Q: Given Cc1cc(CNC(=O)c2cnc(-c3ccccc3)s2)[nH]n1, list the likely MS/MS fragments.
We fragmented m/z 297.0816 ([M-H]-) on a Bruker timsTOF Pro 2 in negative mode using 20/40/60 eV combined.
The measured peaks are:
mz = [81.047, 108.056, 136.052, 160.023, 203.029, 297.082];
relInt = [2, 3, 34, 100, 12, 16];
assignment = ["C4H5N2-", "C5H6N3-", "C6H6N3O-", "C9H6NS-", "C10H7N2OS-", "C15H13N4OS-"]
Collision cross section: 174.1
